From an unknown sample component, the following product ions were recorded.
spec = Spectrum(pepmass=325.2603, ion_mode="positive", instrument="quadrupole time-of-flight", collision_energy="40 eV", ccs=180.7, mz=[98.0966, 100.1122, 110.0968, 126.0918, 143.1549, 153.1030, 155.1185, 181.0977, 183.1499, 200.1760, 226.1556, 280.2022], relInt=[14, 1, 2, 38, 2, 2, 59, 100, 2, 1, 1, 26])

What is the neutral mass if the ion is [M+H]+? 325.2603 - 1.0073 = 324.2530 Da.
Tolerance 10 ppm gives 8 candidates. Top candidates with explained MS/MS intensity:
C10H32N10S -0.6 ppm, 60%
C17H32N4O2 +1.5 ppm, 100%
C10H29FN10O +6.3 ppm, 59%
Under C17H32N4O2, m/z 155.1185 reads as C8H15N2O+; under C10H32N10S it has no valid formula.
Fragment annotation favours C17H32N4O2, with a +1.5 ppm error and RDBE of 4.
Peak-by-peak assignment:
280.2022 C15H26N3O2+, loss of dimethylamine or ethylamine (C2H7N)
181.0977 C9H13N2O2+, loss of C8H20N2
155.1185 C8H15N2O+, loss of C9H18N2O
126.0918 C7H12NO+, loss of C10H21N3O
98.0966 C6H12N+, loss of C11H21N3O2
Answer: C17H32N4O2, CN(C)CC1CCCCN1C(=O)CNC(=O)NC1CCCCC1
